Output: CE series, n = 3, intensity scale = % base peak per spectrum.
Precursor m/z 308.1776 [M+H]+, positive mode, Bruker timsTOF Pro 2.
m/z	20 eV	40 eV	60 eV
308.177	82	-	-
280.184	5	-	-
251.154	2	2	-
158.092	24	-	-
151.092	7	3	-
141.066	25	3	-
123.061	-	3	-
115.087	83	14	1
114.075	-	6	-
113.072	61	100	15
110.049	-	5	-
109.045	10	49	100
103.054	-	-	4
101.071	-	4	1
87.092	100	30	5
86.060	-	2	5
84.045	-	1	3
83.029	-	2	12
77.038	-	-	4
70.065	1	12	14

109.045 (C7H6F+) becomes the base peak at high energy, while 87.092 (C4H11N2+) holds that role at low energy.
Fragments: 158.092 C6H12N3O2+; 141.066 C6H9N2O2+; 115.087 C5H11N2O+; 113.072 C5H9N2O+; 109.045 C7H6F+; 87.092 C4H11N2+; 70.065 C4H8N+
Formula: C16H22FN3O2
Smiles: C1(=O)CN(C(=O)NCC(C)(C)c2cccc(F)c2)CC(C)N1
